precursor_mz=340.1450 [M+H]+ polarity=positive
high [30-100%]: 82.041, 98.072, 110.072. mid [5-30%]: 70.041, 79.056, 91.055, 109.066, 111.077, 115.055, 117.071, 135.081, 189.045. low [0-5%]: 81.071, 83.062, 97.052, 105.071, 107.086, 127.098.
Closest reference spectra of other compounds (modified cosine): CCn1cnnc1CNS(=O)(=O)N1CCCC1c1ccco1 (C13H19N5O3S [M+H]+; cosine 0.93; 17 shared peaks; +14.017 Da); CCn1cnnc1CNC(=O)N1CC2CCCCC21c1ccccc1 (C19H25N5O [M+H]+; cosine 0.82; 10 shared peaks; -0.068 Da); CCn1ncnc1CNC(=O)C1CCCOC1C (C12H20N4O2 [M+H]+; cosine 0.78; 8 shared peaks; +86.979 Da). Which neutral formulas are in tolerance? C9H16F3N9O2 (-0.5 ppm), C22H17N3O (+1.7 ppm), C13H26ClN3O3S (-1.8 ppm), C14H21N5O3S (+3.6 ppm), C17H23FNO3P (-6.6 ppm); 49 CHNOPSFCl formulas within 10 ppm. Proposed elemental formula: C14H21N5O3S. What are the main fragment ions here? 135.081 C9H11O+, 117.071 C9H9+, 115.055 C9H7+, 110.072 C5H8N3+, 98.072 C4H8N3+, 91.055 C7H7+, 82.041 C3H4N3+, 70.041 C2H4N3+. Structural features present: sulfonamide, pyrrolidine, furan. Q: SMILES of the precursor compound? CCn1cnnc1CNS(=O)(=O)N1CCCC1c1ccc(C)o1. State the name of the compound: N-[(4-ethyl-4H-1,2,4-triazol-3-yl)methyl]-2-(5-methylfuran-2-yl)pyrrolidine-1-sulfonamide. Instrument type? Bruker timsTOF Pro 2. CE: 60 eV. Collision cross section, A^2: 173.3.
